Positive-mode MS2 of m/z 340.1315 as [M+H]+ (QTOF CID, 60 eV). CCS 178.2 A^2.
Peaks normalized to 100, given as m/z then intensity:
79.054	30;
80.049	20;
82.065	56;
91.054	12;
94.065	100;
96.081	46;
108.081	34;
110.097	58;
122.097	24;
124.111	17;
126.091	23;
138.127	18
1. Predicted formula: C17H22ClNO4
2. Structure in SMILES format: CC1(C)CN(CCOc2ccc(C(=O)O)cc2Cl)C2COCC21
